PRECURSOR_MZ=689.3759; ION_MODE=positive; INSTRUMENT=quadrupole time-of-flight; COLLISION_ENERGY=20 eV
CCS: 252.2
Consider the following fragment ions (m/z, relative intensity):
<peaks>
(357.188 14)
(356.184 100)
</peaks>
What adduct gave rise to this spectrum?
[2M+Na]+
Assigned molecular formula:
C19H27NO4
